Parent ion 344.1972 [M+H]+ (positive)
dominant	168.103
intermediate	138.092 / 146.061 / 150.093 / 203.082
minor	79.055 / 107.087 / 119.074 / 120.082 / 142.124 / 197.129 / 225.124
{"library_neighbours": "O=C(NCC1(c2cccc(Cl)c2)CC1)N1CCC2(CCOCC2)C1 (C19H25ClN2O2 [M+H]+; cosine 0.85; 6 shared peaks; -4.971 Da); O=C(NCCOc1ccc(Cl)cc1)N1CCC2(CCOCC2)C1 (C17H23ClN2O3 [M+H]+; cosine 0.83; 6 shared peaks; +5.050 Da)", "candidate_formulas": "C19H25N3O3 (+1.0 ppm), C11H29N5O5S (+2.9 ppm), C14H31FNO5P (-7.2 ppm); 38 CHNOPSFCl formulas within 10 ppm", "formula": "C19H25N3O3", "smiles": "O=C(NCC(=O)N1CCc2ccccc21)N1CCC2(CCOCC2)C1", "instrument": "Bruker timsTOF Pro 2", "collision_energy": "40 eV", "ccs": "189.9"}
